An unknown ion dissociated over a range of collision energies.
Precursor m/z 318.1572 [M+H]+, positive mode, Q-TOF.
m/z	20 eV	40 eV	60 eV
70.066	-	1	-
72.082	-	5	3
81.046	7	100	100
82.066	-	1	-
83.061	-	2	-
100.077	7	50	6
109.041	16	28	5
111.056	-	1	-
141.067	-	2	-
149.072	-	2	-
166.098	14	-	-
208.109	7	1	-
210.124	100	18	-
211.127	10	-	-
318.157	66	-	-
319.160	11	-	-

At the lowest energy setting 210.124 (C10H16N3O2+) is the base peak; at the highest, 81.046 (C4H5N2+) is.
{"fragments": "210.124 C10H16N3O2+; 166.098 C8H12N3O+; 109.041 C5H5N2O+; 100.077 C5H10NO+; 81.046 C4H5N2+", "formula": "C15H19N5O3", "name": "1-[(2R,6R)-2-(3-cyclopropyl-1,2,4-oxadiazol-5-yl)-6-methylmorpholin-4-yl]-2-(1H-pyrazol-5-yl)ethan-1-one", "smiles": "CC1CN(C(=O)Cc2ccn[nH]2)CC(c2nc(C3CC3)no2)O1"}
